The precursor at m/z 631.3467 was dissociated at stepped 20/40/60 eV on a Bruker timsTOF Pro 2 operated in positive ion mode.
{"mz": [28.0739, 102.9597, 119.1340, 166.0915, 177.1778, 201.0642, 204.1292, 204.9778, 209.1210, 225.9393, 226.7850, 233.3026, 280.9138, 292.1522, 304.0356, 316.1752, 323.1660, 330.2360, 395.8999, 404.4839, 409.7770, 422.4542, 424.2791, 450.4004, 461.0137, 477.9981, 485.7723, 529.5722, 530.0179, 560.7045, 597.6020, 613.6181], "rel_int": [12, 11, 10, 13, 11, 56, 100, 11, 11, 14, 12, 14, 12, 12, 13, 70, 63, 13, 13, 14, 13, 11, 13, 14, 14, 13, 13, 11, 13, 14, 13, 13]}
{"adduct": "[2M+H]+", "formula": "C16H21N5O2", "groups": "tertiary amine, urea, pyridine, piperazine", "smiles": "Cc1noc(C)c1NC(=O)N1CCN(Cc2ccncc2)CC1"}
